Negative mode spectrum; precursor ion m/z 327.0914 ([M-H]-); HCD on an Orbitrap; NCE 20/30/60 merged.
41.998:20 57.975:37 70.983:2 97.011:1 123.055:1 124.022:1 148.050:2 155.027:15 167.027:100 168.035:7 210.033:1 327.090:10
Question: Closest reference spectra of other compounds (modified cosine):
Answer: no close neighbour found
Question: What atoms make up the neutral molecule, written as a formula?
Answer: C16H16N4O2S
Question: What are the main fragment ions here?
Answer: 167.027 C7H7N2OS-; 155.027 C6H7N2OS-; 41.998 CNO-
Question: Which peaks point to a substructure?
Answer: 41.998 = cyanate
Question: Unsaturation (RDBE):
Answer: 11
Question: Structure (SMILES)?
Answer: Cc1ccc(-c2noc(CSc3nc(=O)c(C)c(C)[nH]3)n2)cc1
